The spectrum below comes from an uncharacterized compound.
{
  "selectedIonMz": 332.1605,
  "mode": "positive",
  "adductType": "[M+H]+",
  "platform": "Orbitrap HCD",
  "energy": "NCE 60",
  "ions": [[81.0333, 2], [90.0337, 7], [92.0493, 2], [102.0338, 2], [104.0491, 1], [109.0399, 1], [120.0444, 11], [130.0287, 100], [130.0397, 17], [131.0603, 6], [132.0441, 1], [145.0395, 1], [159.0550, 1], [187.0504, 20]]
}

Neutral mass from [M+H]+: 332.1605 - 1.0073 = 331.1532 Da.
5 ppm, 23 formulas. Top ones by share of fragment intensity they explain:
C17H21N3O4 +0.1 ppm, 100%
C10H21N9O2S -2.0 ppm, 19%
C18H17N7 -4.0 ppm, 20%
C18H22FN3S +4.2 ppm, 20%
C18H17N7 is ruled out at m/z 130.0287, a fragment that C17H21N3O4 explains as C8H4NO+.
The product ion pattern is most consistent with C17H21N3O4 (mass error +0.1 ppm, RDBE 9).
Consistent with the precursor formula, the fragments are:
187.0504 C10H7N2O2+, loss of C7H15NO2
131.0603 C8H7N2+, loss of C9H15NO4
130.0287 C8H4NO+, loss of C9H18N2O3
120.0444 C7H6NO+, loss of C10H16N2O3
90.0337 C6H4N+, loss of C11H18N2O4
With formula C17H21N3O4, the structure that explains the spectrum is c1ccc(C(=O)N2CCC(O)(COC)CC2)c(-c2nc(C)no2)c1.
